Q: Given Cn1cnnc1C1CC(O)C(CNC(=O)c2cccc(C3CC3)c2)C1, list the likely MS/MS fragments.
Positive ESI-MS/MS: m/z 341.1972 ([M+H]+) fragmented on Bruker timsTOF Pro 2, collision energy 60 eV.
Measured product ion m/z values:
m/e | norm. int. % | assignment
:-: | :-: | :-:
77.040 | 3 | C6H5+
79.056 | 2 | C6H7+
84.057 | 4 | C3H6N3+
89.040 | 3 | C7H5+
91.055 | 48 | C7H7+
115.055 | 100 | C9H7+
117.071 | 28 | C9H9+
145.066 | 41 | C10H9O+
147.079 | 6 | C10H11O+
148.088 | 2 | C8H10N3+
162.103 | 5 | C9H12N3+
